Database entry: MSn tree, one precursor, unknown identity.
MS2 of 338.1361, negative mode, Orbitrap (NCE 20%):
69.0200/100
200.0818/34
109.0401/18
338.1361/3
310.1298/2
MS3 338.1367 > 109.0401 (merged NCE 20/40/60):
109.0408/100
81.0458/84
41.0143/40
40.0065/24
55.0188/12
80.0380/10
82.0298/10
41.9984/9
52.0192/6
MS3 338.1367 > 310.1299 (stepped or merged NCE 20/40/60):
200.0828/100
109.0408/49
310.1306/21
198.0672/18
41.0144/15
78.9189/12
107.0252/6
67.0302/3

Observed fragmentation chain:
C16H16N7O2- -(C11H11N5O)-> C5H5N2O-
C16H16N7O2- -(N2)-> C16H16N5O2-
Precursor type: [M-H]-. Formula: C16H17N7O2. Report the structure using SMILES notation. Cn1ccnc1C(=O)c1cccc(NC(=O)CCCn2cnnn2)c1.
